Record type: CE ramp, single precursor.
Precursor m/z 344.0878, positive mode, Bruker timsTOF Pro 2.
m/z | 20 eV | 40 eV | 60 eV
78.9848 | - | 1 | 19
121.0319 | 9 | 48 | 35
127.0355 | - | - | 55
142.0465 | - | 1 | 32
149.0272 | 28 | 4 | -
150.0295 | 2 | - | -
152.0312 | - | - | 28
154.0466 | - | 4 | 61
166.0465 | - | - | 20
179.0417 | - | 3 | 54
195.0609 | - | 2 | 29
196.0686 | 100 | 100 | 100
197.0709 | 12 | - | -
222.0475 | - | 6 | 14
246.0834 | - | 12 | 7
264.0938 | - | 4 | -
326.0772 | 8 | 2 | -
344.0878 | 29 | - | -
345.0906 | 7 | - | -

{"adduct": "[M+H]+", "fragments": "246.0834 C13H10F2N3+; 222.0475 C10H6F2N3O+; 196.0686 C9H8F2N3+; 179.0417 C9H5F2N2+; 149.0272 C5H9O3S+; 121.0319 C4H9O2S+; 78.9848 CH3O2S+", "formula": "C14H15F2N3O3S", "smiles": "c1ccc(-c2cc(NC(=O)CCCS(C)(=O)=O)[nH]n2)c(F)c1F"}
